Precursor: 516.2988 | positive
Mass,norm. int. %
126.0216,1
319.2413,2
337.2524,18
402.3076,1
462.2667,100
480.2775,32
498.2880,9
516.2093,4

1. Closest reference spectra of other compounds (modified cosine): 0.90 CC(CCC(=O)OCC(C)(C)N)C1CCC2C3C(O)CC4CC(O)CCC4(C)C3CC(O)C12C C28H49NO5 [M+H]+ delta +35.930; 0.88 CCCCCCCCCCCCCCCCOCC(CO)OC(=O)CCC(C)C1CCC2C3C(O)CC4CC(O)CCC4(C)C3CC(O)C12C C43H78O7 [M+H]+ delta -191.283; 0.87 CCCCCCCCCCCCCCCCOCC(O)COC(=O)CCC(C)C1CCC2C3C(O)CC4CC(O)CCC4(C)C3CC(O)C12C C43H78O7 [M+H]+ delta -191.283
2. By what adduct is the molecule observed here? [M+H]+
3. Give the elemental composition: C26H45NO7S
4. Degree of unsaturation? 5
5. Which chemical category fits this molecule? Lipids and lipid-like molecules > Steroids and steroid derivatives
6. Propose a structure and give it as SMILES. CC(CCC(=O)NCCS(=O)(=O)O)C1CCC2C3C(O)CC4CC(O)CCC4(C)C3CC(O)C12C
7. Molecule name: Taurocholic acid
8. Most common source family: Hominidae
9. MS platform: Orbitrap ID-X
10. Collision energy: 15% (normalized)
